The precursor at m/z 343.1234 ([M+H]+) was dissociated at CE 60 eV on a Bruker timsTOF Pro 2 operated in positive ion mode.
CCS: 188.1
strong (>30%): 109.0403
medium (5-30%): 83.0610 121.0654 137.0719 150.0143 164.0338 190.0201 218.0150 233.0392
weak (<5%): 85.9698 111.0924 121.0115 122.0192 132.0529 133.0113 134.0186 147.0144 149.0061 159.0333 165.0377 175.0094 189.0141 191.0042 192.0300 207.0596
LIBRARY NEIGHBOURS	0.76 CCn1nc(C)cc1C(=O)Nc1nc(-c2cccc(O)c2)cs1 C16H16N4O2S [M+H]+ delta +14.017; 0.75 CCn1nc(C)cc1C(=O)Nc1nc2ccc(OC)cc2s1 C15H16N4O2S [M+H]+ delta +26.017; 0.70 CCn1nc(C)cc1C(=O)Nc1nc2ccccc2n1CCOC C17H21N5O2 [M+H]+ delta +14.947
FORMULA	C17H18N4O2S
FRAGMENTS	233.0392 C11H9N2O2S+, 218.0150 C10H6N2O2S+, 190.0201 C9H6N2OS+, 175.0094 C7H3N4S+, 137.0719 C7H9N2O+, 111.0924 C6H11N2+, 109.0403 C5H5N2O+, 83.0610 C4H7N2+
GROUPS	amide, methoxy, benzene ring, pyrazole, thiazole
SMILES	CCn1nc(C)cc1C(=O)Nc1nc(-c2ccc(OC)cc2)cs1
